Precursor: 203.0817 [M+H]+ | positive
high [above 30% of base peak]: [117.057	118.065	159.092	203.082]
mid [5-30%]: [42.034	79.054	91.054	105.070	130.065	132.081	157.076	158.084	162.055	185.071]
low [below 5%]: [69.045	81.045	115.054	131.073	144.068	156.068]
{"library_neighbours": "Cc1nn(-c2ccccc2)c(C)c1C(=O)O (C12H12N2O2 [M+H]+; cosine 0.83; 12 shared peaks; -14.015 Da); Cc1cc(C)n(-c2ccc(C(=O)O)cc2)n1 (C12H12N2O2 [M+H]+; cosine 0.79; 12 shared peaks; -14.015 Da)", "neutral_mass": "202.0742", "formula": "C11H10N2O2", "precursor_ion": "C11H11N2O2+", "fragments": "159.092 C10H11N2+, 158.084 C10H10N2+, 157.076 C10H9N2+", "neutral_losses": "CO2 (carbon dioxide) to 159.092; CH2O2 (formic acid (or H2O + CO)) to 157.076", "groups": "carboxylic acid, benzene ring, imidazole", "smiles": "Cc1cc(-n2ccnc2)ccc1C(=O)O", "name": "4-(1H-imidazol-1-yl)-2-methylbenzoic acid", "instrument": "Orbitrap ID-X", "collision_energy": "45% (normalized)"}
